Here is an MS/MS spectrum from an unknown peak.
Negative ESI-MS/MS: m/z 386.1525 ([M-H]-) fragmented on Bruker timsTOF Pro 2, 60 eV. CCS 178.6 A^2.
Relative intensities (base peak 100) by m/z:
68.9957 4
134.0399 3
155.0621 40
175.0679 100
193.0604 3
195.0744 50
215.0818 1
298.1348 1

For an [M-H]- ion, the uncharged species has mass 386.1525 + 1.0073 = 387.1598 Da.
Candidates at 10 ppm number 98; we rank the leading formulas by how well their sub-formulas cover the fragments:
C18H24F3N3OS +1.4 ppm, 99%
C13H22FN9O2S -0.9 ppm, 98%
C16H21N9OS +2.1 ppm, 98%
C17H23F2N3O5 -2.1 ppm, 98%
Second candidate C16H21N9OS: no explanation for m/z 68.9957. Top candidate C18H24F3N3OS: CF3-.
On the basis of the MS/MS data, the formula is C18H24F3N3OS (+1.4 ppm; 7 rings and double bonds).
Fragment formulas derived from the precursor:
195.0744 C10H9F2N2-, loss of C8H14FNOS
175.0679 C10H8FN2-, loss of C8H15F2NOS
68.9957 CF3-, loss of C17H23N3OS
Substructures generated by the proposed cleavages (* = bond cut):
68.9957 *C(F)(F)F
Result: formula C18H24F3N3OS, SMILES CSC1CCCC(NC(=O)C2CCc3nc(C)nc(C(F)(F)F)c3C2)C1
